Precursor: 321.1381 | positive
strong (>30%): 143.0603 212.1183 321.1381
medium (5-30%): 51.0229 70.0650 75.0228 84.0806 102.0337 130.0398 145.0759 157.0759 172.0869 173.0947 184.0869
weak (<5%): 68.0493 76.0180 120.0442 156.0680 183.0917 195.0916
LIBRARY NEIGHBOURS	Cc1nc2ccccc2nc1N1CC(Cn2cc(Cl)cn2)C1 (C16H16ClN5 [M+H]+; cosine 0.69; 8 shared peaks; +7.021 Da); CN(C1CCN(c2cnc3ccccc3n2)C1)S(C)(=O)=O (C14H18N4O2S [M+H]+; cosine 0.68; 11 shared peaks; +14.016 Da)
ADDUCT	[M+H]+
CANDIDATE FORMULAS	C15H20N4O2S (+0.4 ppm), C10H23F2N2O5P (-1.4 ppm), C8H23ClFN6O2P (+4.9 ppm); 24 CHNOPSFCl formulas within 5 ppm
FORMULA	C15H20N4O2S
SMILES	Cc1nc2ccccc2nc1N1CCC(N(C)S(C)(=O)=O)C1
INSTRUMENT	Orbitrap ID-X, MSn scans merged into one pseudo-MS2
COLLISION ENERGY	stepped or merged NCE 20/40/45/60
